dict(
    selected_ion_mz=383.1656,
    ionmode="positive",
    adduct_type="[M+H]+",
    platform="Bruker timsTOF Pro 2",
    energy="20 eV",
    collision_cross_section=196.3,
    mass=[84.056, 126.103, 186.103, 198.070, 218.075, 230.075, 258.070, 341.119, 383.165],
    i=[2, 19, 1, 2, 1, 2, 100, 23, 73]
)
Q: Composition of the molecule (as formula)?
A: C19H22N6OS
Q: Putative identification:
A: 2-[(5-cyclopropyl-1-phenyl-1H-1,2,4-triazol-3-yl)sulfanyl]-N-[1-(propan-2-yl)-1H-pyrazol-5-yl]acetamide
Q: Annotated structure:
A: CC(C)n1nccc1NC(=O)CSc1nc(C2CC2)n(-c2ccccc2)n1
